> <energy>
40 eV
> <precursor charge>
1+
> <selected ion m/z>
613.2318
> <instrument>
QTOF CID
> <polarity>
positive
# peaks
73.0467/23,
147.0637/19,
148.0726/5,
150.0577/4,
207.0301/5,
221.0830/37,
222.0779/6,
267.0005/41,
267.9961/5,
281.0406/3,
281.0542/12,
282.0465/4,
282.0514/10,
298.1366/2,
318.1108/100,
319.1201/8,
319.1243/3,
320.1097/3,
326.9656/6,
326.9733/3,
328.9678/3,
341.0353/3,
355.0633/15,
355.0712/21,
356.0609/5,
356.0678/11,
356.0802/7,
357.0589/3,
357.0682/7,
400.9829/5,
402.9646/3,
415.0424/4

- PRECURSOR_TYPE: [2M+Na]+
- Top-ranked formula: C15H18FNO4
- Give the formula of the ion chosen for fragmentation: C30H36F2N2NaO8+
- Major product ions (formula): 318.1108 C15H18FNNaO4+
- Output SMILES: COCc1cc(C(=O)N2CCC(C)(C(=O)O)C2)ccc1F
- Structure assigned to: 1-[4-fluoro-3-(methoxymethyl)benzoyl]-3-methylpyrrolidine-3-carboxylic acid
